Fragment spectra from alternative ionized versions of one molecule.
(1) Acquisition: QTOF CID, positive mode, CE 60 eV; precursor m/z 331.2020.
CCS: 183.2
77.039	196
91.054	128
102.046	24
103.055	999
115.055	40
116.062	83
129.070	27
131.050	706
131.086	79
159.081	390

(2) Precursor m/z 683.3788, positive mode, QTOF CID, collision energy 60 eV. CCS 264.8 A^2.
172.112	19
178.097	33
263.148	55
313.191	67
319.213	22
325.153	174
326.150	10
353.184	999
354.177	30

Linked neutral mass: 330.1947 from 331.2020 as [M+H]+, 330.1948 from 683.3788 as [2M+Na]+
Formula	C19H26N2O3
Fragments	from the [2M+Na]+ precursor, 353.184 C19H26N2NaO3+; 325.153 C17H22N2NaO3+; 313.191 C19H25N2O2+
Smiles	CNC(=O)C1(COC)CCCN1C(=O)c1cccc(C2CCC2)c1
Name	1-(3-cyclobutylbenzoyl)-2-(methoxymethyl)-N-methylpyrrolidine-2-carboxamide
